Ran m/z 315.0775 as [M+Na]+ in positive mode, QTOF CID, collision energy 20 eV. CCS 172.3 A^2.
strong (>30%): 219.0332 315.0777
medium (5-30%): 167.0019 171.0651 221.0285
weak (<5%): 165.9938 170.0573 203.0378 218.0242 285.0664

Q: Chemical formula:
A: C14H16N2O3S
Q: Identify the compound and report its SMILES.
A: Cc1ccc(NC(=O)CS(=O)Cc2cc(C)on2)cc1
Q: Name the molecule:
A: 2-[(5-methyl-1,2-oxazol-3-yl)methanesulfinyl]-N-(4-methylphenyl)acetamide
